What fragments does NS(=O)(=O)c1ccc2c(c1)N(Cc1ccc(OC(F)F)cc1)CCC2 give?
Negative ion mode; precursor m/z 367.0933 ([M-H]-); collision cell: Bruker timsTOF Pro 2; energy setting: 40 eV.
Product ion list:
strong (>30%): 209.039 [C9H9N2O2S-] 210.047 [C9H10N2O2S-] 211.055 [C9H11N2O2S-]
medium (5-30%): 195.026
weak (<5%): 183.036 367.093 [C17H17F2N2O3S-] 289.065 [C14H13N2O3S-] 221.039 182.028 [C8H8NO2S-]
